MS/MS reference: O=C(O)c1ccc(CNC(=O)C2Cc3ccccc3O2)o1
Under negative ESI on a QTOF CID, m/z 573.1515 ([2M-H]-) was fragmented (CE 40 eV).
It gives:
96.046,33 <C5H6NO-> / 135.033,28 <C7H5NO2-> / 136.041,14 <C7H6NO2-> / 162.052,7 / 162.057,50 <C9H8NO2->
242.083,100 <C14H12NO3-> / 286.071,62
